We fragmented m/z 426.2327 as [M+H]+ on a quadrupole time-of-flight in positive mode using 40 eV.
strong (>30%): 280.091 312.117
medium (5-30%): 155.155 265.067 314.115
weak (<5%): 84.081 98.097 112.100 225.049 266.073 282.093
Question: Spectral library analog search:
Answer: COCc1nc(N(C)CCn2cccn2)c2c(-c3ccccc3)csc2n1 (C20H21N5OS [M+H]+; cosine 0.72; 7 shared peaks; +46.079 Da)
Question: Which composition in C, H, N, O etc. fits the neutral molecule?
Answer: C23H31N5OS
Question: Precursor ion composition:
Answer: C23H32N5OS+
Question: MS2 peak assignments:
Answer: 312.117 C17H18N3OS+; 280.091 C16H14N3S+; 266.073 C15H12N3S+; 155.155 C9H19N2+; 98.097 C6H12N+; 84.081 C5H10N+
Question: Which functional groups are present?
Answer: methoxy; tertiary amine; benzene ring; piperazine; thiophene; pyrimidine
Question: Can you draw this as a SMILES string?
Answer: CCN1CCN(C(C)CNc2nc(COC)nc3scc(-c4ccccc4)c23)CC1
